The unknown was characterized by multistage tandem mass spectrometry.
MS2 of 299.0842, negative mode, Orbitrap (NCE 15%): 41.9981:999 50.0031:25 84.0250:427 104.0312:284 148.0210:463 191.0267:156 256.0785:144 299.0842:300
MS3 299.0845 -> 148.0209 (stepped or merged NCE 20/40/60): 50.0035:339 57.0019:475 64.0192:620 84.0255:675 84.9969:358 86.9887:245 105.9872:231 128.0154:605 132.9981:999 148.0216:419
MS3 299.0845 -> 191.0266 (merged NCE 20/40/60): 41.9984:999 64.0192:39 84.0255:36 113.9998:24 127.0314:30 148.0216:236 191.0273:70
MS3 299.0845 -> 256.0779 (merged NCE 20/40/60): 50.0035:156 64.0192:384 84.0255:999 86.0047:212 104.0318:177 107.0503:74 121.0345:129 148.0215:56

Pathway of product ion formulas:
C13H13F2N2O4- -(CHNO)-> C12H12F2NO3-
1. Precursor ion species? [M-H]-
2. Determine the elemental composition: C13H14F2N2O4
3. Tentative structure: NC(=O)C(F)(F)C1(O)CN(C(=O)OCc2ccccc2)C1
